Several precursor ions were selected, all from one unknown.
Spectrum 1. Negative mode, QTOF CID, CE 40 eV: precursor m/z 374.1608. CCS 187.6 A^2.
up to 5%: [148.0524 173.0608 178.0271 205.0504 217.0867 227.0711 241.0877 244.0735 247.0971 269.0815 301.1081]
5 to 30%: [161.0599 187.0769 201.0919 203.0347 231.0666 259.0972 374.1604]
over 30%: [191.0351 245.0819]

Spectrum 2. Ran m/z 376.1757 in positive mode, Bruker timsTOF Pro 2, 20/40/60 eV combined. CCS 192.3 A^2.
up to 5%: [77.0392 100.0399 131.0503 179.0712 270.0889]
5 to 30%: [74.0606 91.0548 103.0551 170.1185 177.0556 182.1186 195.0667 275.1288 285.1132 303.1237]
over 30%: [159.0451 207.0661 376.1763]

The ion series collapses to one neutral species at 375.1681 from 374.1608 as [M-H]-; 375.1684 from 376.1757 as [M+H]+.
Question: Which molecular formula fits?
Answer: C20H25NO6
Question: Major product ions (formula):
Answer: from the [M+H]+ precursor, 303.1237 C17H19O5+, 207.0661 C11H11O4+, 170.1185 C9H16NO2+, 159.0451 C10H7O2+, 103.0551 C8H7+
Question: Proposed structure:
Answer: C(CC(=O)N1CC(O)C1)C(C)=CCc1c(O)c2c(c(C)c1OC)COC2=O
